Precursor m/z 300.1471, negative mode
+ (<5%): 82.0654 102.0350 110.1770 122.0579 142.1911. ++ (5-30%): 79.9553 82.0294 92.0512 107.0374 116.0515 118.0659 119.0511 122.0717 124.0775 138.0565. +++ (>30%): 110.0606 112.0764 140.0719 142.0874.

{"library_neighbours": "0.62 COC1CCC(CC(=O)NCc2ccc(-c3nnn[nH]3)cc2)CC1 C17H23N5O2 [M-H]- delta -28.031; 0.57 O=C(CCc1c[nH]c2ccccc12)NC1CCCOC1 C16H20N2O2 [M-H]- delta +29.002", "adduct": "[M-H]-", "candidate_formulas": "C15H19N5O2 (+1.7 ppm), C9H21F2N5O4 (-5.9 ppm), C7H24ClN9S (-6.7 ppm), C10H25FN3O4P (-7.6 ppm), C9H24ClN5O4 (+8.9 ppm); 23 CHNOPSFCl formulas within 10 ppm", "formula": "C15H19N5O2", "fragments": "142.0874 C7H12NO2-, 140.0719 C7H10NO2-, 110.0606 C6H8NO-", "groups": "amide, benzene ring", "name": "2-(oxan-3-yl)-N-{[4-(1H-1,2,3,4-tetrazol-5-yl)phenyl]methyl}acetamide", "smiles": "O=C(CC1CCCOC1)NCc1ccc(-c2nnn[nH]2)cc1", "instrument": "Bruker timsTOF Pro 2", "collision_energy": "60 eV", "ccs": "186.3"}
